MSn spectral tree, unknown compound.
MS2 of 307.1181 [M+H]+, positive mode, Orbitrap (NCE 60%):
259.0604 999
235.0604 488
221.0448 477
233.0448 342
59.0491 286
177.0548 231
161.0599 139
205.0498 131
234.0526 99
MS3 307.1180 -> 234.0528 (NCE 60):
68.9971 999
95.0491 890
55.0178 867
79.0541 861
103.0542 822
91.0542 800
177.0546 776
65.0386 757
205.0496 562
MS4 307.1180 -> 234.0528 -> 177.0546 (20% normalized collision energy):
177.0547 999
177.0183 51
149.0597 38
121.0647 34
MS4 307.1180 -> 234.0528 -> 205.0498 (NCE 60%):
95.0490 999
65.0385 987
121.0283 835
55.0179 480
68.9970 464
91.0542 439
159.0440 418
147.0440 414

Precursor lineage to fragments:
C16H19O6+ -(C4H9O)-> C12H10O5+ -(C2HO2)-> C10H9O3+
C16H19O6+ -(C4H9O)-> C12H10O5+ -(CHO)-> C11H9O4+
{"formula": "C16H18O6", "smiles": "COc1c2c(cc3oc(CO)cc(=O)c13)OC(C(C)(C)O)C2", "name": "Cimifugin", "reported_from": "Saposhnikovia divaricata, Ostericum grosseserratum and 6 more"}
